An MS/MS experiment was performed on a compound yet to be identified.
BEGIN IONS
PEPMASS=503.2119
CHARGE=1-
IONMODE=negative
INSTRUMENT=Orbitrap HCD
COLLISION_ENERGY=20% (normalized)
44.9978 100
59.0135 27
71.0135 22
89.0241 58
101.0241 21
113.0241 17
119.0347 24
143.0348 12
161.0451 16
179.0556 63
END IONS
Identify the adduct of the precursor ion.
[M+HCOO]-
State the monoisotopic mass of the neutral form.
458.2152
Looking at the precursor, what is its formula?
C23H35O12-
Which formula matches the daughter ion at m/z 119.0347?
C4H7O4-
Which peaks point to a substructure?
113.0241 = hexuronic-acid or hexose ring fragment, 59.0135 = acetate or sugar cross-ring ion
Formula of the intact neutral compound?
C22H34O10
Based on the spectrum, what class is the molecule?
Lipids and lipid-like molecules > Prenol lipids
What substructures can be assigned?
ester, ketone, alcohol, methoxy, glycoside
Can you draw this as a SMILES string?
C=C(C(=O)OC)C1CCC2(C)C(OC3OC(CO)C(O)C(O)C3O)CC(=O)C(C)C2C1O
